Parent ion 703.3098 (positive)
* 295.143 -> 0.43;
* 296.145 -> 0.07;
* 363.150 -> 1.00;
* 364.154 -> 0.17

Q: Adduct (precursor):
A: [2M+Na]+
Q: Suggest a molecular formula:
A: C17H22F2N2O3
Q: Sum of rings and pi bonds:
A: 7
Q: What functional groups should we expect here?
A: urea, benzene ring
Q: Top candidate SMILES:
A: O=C(NCC1Cc2ccccc2CO1)NC1CCC(OC(F)F)C1
Q: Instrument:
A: Bruker timsTOF Pro 2
Q: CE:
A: 20/40/60 eV combined
Q: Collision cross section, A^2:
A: 254.6
